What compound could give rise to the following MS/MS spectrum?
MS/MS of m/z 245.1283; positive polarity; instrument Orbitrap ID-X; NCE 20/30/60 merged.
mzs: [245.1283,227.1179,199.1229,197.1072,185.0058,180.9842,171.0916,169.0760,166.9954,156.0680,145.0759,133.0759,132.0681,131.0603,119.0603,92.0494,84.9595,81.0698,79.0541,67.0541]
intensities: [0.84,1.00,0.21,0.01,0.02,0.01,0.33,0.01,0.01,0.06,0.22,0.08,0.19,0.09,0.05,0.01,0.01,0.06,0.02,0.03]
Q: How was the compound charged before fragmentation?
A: [M+H]+
Q: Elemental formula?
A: C14H16N2O2
Q: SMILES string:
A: O=C(O)C1CCCCC1c1nc2ccccc2[nH]1
Q: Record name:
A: 2-(1H-1,3-benzodiazol-2-yl)cyclohexane-1-carboxylic acid
